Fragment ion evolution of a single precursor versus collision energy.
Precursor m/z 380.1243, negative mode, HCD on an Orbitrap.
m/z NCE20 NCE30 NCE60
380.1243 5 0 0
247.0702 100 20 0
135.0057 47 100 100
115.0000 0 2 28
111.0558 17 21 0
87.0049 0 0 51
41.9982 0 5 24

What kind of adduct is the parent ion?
[M-H]-
Q: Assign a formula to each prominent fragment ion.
247.0702 C10H10F3N2O2-, 115.0000 C5HF2O-, 111.0558 C5H7N2O-, 87.0049 C4HF2-, 41.9982 CNO-
Formula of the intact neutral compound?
C18H18F3N3O3
Any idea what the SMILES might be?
Cc1ccc(NC(=O)N2CCN(C(=O)c3ccoc3C(F)(F)F)CC2)cc1
